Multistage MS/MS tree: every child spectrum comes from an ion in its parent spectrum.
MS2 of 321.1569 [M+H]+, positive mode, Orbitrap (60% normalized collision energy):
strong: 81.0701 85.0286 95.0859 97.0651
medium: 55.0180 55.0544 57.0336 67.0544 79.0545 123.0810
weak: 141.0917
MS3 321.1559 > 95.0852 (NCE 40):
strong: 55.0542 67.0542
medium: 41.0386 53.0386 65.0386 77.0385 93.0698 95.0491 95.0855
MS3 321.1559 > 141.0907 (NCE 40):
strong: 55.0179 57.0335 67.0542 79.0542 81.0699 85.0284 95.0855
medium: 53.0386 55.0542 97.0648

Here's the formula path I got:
C15H21N4O4+ -(C8H10N4O4)-> C7H11+
C15H21N4O4+ -(C7H8N4O2)-> C8H13O2+
1. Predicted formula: C15H20N4O4
2. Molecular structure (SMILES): Cn1ncc2c(=O)[nH]c(COC(=O)CCC3CCCCO3)nc21
